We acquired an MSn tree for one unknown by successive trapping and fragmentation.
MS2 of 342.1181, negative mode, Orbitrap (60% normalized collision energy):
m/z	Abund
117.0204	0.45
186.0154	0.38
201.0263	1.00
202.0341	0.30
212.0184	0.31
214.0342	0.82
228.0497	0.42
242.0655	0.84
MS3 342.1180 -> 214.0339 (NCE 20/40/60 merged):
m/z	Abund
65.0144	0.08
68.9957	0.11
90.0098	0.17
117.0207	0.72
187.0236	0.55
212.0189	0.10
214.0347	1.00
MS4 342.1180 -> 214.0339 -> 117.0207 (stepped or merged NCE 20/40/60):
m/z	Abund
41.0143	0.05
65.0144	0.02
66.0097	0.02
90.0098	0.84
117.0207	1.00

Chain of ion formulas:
C14H15F3N5O2- -(C7H12O2)-> C7H3F3N5- -(C2H2F3N)-> C5HN4-
Which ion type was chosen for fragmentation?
[M-H]-
Formula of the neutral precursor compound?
C14H16F3N5O2
What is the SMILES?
FC(F)(F)c1nc(N2CCOC3(CCCOC3)C2)c2[nH]cnc2n1
